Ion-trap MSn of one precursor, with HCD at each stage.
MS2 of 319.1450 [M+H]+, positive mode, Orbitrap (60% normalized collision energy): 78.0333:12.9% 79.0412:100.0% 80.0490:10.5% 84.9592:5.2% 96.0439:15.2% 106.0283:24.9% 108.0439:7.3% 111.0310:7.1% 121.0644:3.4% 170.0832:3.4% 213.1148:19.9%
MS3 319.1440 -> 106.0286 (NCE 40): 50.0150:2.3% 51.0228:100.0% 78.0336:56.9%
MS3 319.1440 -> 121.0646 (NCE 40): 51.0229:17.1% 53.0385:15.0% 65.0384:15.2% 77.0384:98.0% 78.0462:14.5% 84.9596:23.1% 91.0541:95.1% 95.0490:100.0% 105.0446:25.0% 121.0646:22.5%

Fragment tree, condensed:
C20H19N2O2+ -(C14H15NO)-> C6H4NO+
C20H19N2O2+ -(C12H10N2O)-> C8H9O+
{"formula": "C20H18N2O2", "smiles": "Cc1ccc(Oc2ccc(NC(=O)c3ccncc3)cc2)cc1C"}
